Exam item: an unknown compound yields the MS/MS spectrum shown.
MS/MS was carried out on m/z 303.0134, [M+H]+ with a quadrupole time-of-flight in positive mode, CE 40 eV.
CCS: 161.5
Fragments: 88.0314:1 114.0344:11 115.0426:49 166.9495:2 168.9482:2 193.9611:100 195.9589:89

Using [M+H]+, the arithmetic 303.0134 - 1.0073 gives 302.0061 Da for M.
Elemental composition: C14H11BrN2O, +2.1 ppm, RDBE 10.
Interpretation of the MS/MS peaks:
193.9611 C8H5BrN+, loss of C6H7NO
115.0426 C8H5N+, loss of C6H7BrNO
114.0344 C8H4N+, loss of C6H8BrNO
We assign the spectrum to 3-bromo-4-[(4-methyl-2-oxo-1,2-dihydropyridin-1-yl)methyl]benzonitrile, formula C14H11BrN2O, SMILES O=c1cc(C)ccn1Cc1ccc(C#N)cc1Br.
